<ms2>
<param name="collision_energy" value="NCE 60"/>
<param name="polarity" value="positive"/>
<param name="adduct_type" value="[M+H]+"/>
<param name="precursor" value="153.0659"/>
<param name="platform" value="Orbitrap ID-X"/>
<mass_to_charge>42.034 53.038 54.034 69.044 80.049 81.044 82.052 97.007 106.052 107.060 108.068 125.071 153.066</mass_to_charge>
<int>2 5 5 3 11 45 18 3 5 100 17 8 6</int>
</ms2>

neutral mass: 152.0586
precursor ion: C7H9N2O2+
fragments: 108.068 C6H8N2+, 107.060 C6H7N2+, 82.052 C4H6N2+, 81.044 C4H5N2+, 80.049 C5H6N+
neutral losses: CH2O2 (formic acid (or H2O + CO)) to 107.060
formula: C7H8N2O2
rdbe: 5
groups: carboxylic acid, imidazole
smiles: O=C(O)C1CCc2nccn21
